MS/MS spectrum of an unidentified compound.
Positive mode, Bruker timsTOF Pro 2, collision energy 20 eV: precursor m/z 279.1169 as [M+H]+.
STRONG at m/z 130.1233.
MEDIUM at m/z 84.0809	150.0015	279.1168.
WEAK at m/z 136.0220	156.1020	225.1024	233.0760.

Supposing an [M+H]+ ion, M works out to 279.1169 - 1.0073 = 278.1096 Da.
Formula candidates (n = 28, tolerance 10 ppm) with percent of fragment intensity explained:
C8H17F3N2O5 +2.4 ppm, 86%
C14H18N2O2S +2.6 ppm, 97%
C10H18N2O7 -6.4 ppm, 82%
C11H16F2N2O4 +6.5 ppm, 97%
C7H15FN8OS +8.2 ppm, 84%
C14H18N2O2S and C11H16F2N2O4 tie on the fragments. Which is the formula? C14H18N2O2S (+2.6 ppm, RDBE 7).
Major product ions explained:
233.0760 C12H13N2OS+, loss of ethanol (C2H6O)
150.0015 C7H4NOS+, loss of C7H15NO
130.1233 C7H16NO+, loss of C7H3NOS
84.0809 C5H10N+, loss of C9H9NO2S; tetrahydropyridinium (piperidine type)
Compound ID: 4-ethoxy-1-{4H-thieno[3,2-b]pyrrole-5-carbonyl}piperidine; molecular formula C14H18N2O2S; SMILES CCOC1CCN(C(=O)c2cc3sccc3[nH]2)CC1
